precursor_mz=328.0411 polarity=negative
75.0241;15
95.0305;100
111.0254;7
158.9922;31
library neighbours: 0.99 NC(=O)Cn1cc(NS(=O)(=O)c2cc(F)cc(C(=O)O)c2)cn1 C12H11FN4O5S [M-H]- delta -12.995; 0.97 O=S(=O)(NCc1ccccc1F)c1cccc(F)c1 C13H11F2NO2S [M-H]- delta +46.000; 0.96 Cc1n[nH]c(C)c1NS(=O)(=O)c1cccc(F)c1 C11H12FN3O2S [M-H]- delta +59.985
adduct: [M-H]-
formula: C12H12FN3O5S
precursor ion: C12H11FN3O5S-
groups: carboxylic acid, alcohol, sulfonamide, benzene ring, pyrazole, aryl fluoride
smiles: c1(S(=O)(=O)Nc2cnn(CCO)c2)ccc(C(=O)O)c(F)c1
instrument: Bruker timsTOF Pro 2
collision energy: 60 eV
ccs: 160.6
